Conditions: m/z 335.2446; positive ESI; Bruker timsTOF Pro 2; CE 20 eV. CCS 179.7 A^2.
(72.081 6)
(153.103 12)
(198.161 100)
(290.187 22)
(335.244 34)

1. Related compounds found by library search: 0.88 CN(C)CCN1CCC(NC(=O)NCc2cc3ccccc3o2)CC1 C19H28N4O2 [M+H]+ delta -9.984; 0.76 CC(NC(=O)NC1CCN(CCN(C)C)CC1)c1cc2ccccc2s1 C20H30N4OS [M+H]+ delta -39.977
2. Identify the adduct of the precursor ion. [M+H]+
3. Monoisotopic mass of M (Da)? 334.2369
4. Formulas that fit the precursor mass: C11H30N10S (-0.7 ppm), C18H30N4O2 (+1.3 ppm), C15H34N4O2S (-8.7 ppm), C18H35FO2S (+9.4 ppm); 14 CHNOPSFCl formulas within 10 ppm
5. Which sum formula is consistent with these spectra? C18H30N4O2
6. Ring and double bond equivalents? 6
7. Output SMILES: CN(C)CCN1CCC(NC(=O)N2CCCc3occc3C2)CC1
